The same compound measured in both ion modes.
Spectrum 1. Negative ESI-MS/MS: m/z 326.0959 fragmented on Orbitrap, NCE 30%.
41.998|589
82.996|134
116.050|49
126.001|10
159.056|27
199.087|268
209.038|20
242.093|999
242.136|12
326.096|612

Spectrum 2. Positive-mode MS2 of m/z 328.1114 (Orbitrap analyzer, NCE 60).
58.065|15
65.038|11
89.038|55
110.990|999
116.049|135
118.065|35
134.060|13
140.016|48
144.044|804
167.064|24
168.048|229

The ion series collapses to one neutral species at 327.1032 from 326.0959 as [M-H]-; 327.1041 from 328.1114 as [M+H]+.
What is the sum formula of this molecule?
C17H17N3O2S
Q: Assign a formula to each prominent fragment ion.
from the [M-H]- precursor, 242.093 C13H12N3O2-; 199.087 C12H11N2O-; 116.050 C8H6N-; 82.996 C4H3S-; 41.998 CNO-
What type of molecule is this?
Organoheterocyclic compounds > Indoles and derivatives > Indolecarboxylic acids and derivatives
Canonical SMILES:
O=C(NCCCNC(=O)c1cccs1)c1cc2ccccc2[nH]1
Name:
N-{3-[(thiophen-2-ylcarbonyl)amino]propyl}-1H-indole-2-carboxamide
